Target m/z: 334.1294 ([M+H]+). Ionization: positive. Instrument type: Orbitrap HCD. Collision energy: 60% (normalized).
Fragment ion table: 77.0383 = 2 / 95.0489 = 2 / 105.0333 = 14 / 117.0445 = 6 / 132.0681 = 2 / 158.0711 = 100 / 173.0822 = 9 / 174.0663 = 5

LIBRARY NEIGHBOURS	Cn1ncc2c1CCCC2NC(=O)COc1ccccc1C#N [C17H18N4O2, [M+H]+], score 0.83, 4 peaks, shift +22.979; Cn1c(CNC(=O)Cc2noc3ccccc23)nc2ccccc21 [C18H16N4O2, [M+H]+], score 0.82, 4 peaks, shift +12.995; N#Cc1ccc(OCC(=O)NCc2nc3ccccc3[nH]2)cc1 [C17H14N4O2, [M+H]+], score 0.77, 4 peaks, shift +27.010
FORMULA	C18H15N5O2
PRECURSOR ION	C18H16N5O2+
DIAGNOSTIC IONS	105.0333 = benzoyl
NAME	N-{[3-(1-METHYL-1H-1,3-BENZODIAZOL-5-YL)-1,2,4-OXADIAZOL-5-YL]METHYL}BENZAMIDE
SMILES	Cn1cnc2cc(-c3noc(CNC(=O)c4ccccc4)n3)ccc21
